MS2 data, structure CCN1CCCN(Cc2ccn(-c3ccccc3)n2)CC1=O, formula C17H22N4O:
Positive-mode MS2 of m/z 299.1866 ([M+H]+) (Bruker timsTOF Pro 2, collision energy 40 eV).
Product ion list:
116.0500/3;
117.0578/5;
130.0658/9;
157.0768/100
Collision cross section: 169.0
